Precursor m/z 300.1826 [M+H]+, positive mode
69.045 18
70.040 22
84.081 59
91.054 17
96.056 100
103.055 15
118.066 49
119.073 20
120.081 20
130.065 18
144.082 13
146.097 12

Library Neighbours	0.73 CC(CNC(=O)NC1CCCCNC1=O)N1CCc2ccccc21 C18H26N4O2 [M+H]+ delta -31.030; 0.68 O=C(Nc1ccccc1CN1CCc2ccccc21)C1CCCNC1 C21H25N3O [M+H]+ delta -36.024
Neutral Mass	299.1746
Candidate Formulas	C16H21N5O (+2.4 ppm), C15H26ClN3O (-3.7 ppm), C16H29NS2 (+3.9 ppm), C13H27F2NO2S (+7.6 ppm); 16 CHNOPSFCl formulas within 10 ppm
Formula	C16H21N5O
Fragments	120.081 C8H10N+, 118.066 C8H8N+, 96.056 C4H6N3+, 84.081 C5H10N+, 70.040 C2H4N3+
Smiles	CC(CNC(=O)C(C)n1cncn1)N1CCc2ccccc21
Instrument	Bruker timsTOF Pro 2
Collision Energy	60 eV
Ccs	170.7
